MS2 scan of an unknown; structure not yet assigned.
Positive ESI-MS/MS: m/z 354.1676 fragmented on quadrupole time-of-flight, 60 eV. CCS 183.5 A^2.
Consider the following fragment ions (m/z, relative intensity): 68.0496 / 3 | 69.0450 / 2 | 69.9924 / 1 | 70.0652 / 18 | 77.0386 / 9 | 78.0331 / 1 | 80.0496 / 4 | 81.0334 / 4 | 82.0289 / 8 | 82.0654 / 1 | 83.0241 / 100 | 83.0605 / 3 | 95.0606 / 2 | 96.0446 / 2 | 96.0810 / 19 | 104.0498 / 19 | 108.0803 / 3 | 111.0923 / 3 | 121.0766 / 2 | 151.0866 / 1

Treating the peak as [M+H]+ leaves a neutral of 354.1676 - 1.0073 = 353.1603 Da.
Of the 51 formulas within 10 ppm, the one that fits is C17H19N7O2 (+0.9 ppm, RDBE 12).
Subformula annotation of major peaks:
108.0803 C7H10N+, loss of C10H10N6O2
104.0498 C7H6N+, loss of C10H14N6O2
96.0810 C6H10N+, loss of C11H10N6O2
83.0241 C3H3N2O+, loss of C14H17N5O
82.0289 C4H4NO+, loss of C13H16N6O
81.0334 C5H5O+, loss of C12H15N7O
80.0496 C5H6N+, loss of C12H14N6O2
77.0386 C6H5+, loss of C11H15N7O2; phenyl
70.0652 C4H8N+, loss of C13H12N6O2; pyrrolinium (proline/pyrrolidine immonium)
Matched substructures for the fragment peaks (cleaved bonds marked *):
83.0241 *c1nc(C)no1
77.0386 *c1ccccc1
70.0652 *C1CCCN1*
So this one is 1-[2-(3-methyl-1,2,4-oxadiazol-5-yl)pyrrolidin-1-yl]-2-(5-phenyl-2H-1,2,3,4-tetrazol-2-yl)propan-1-one, C17H19N7O2, with SMILES C1CCN(C(=O)C(C)n2nnc(-c3ccccc3)n2)C1c1nc(C)no1.
The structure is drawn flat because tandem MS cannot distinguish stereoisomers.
